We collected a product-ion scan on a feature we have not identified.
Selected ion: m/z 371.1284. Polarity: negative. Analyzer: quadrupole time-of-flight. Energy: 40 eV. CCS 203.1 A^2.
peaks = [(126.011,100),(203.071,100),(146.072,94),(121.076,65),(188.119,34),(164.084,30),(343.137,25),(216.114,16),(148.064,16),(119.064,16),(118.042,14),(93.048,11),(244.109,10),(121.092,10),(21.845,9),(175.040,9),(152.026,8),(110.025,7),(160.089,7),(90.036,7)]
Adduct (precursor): [M-H]-
Mass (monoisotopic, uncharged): 372.1353
Annotated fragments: 343.137 C18H20ClN4O-, 146.072 C8H8N3-, 126.011 C6H5ClN-
List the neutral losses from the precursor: CO (carbon monoxide) to 343.137
State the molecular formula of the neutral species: C19H21ClN4O2
Ring/double-bond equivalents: 11
Annotated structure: C1(NC(=O)c2[nH]nc3c2CCCC3)CCCN(c2ccccc2Cl)C1=O
